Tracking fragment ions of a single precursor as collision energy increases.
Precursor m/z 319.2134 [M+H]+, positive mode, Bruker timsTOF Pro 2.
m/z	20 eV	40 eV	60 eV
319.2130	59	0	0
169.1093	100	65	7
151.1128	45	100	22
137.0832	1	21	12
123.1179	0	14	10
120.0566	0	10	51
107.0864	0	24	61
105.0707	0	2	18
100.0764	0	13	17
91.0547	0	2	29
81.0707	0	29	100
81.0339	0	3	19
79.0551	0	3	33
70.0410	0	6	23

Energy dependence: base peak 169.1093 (C7H13N4O+) at low CE -> 81.0707 (C6H9+) at high CE.
- Annotate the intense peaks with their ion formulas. 169.1093 C7H13N4O+, 151.1128 C10H15O+, 137.0832 C6H9N4+, 123.1179 C9H15+, 120.0566 C6H6N3+, 107.0864 C8H11+, 105.0707 C8H9+, 100.0764 C5H10NO+
- Composition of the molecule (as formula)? C17H26N4O2
- Proposed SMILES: C1C(OC)CC(c2ncn[nH]2)N1C(=O)C=C1CCC(C)(C)CC1
- Common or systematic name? 2-(4,4-dimethylcyclohexylidene)-1-[(2S,4R)-4-methoxy-2-(1H-1,2,4-triazol-5-yl)pyrrolidin-1-yl]ethan-1-one
